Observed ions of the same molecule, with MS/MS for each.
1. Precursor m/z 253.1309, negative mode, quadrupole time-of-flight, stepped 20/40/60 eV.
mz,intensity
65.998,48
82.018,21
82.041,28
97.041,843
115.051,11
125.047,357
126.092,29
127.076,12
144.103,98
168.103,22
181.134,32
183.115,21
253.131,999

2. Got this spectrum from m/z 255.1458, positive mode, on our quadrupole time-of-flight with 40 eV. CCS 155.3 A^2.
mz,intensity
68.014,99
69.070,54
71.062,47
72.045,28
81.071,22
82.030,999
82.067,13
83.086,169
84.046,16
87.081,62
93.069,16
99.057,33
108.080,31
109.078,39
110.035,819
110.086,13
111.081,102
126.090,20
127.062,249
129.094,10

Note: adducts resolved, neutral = 254.1382 from 253.1309 as [M-H]-, 254.1385 from 255.1458 as [M+H]+.
What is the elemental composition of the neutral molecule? C11H18N4O3. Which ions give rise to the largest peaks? from the [M-H]- precursor, 144.103 C7H14NO2-; 125.047 C4H5N4O-. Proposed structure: CCC(CC)(CC(=O)O)NC(=O)c1cn(C)nn1.
